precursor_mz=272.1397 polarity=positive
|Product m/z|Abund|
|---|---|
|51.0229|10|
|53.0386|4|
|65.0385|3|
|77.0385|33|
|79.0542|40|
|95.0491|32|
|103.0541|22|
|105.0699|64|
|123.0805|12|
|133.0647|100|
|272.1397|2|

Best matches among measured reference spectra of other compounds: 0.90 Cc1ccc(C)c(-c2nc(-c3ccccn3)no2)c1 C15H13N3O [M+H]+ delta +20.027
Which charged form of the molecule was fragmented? [M+H]+
Formula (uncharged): C15H17N3O2
Substructures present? amide, benzene ring
Can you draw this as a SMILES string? c1(C)c(C)cccc1C(=O)NCc1noc(C2CC2)n1
Instrument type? Orbitrap ID-X, MSn scans merged into one pseudo-MS2
Which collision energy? merged NCE 15/20/40/60
